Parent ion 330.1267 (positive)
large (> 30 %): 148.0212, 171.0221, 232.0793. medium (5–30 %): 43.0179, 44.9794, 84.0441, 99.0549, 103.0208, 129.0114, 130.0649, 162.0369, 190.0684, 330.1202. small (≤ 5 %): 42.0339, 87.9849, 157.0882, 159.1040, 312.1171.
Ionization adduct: [M+H]+. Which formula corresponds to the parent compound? C17H19N3O2S. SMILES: CCCn1cc(SCC(=O)Nc2cc(C)on2)c2ccccc21. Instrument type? Orbitrap ID-X. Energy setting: NCE 15/20/60 merged.
